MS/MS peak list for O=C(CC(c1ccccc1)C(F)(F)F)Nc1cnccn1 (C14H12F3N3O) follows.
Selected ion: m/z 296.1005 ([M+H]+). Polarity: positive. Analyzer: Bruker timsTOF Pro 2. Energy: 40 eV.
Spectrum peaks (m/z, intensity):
Mass,Relative,Annotation
96.056,100,C4H6N3+
109.045,82,
173.058,26,C9H8F3+
183.042,15,C10H6F3+
79.029,14,C4H3N2+
153.051,10,C9H7F2+
133.045,7,C9H6F+
208.087,3,C13H10N3+
159.042,3,C8H6F3+
123.061,2,C8H8F+
